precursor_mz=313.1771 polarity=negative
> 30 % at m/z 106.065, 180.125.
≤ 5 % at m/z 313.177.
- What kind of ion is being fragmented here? [M-H]-
- Neutral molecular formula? C16H22N6O
- What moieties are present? urea; benzene ring; pyrimidine
- What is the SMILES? Cc1ccccc1NC(=O)Nc1cnc(N(C)C)nc1N(C)C
- Instrument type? Orbitrap ID-X
- CE: 20% (normalized)
